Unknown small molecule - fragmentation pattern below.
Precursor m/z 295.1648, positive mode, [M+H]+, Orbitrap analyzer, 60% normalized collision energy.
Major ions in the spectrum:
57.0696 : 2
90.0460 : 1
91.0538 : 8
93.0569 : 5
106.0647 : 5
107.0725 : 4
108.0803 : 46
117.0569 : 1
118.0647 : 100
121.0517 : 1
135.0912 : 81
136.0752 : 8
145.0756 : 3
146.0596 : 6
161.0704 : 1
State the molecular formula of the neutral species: C15H22N2O4
Identify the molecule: Methyl 3-(3-aminophenyl)-2-((tert-butoxycarbonyl)amino)propanoate
Propose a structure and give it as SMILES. COC(=O)C(Cc1cccc(N)c1)NC(=O)OC(C)(C)C
